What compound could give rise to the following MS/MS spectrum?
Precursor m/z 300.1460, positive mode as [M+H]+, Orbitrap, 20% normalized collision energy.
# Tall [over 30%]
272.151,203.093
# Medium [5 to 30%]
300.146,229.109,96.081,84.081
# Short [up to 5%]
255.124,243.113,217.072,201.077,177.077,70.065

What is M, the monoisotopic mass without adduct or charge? 299.1382
Fragmentation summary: 272.151 C14H18N5O+; 229.109 C12H13N4O+; 203.093 C10H11N4O+; 96.081 C6H10N+; 84.081 C5H10N+
Annotate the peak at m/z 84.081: C5H10N+
Provide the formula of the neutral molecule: C15H17N5O2
RDB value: 10
Write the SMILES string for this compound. Cc1noc(-c2ccc(N3CCN(C4CC4)C(=O)C3)nc2)n1
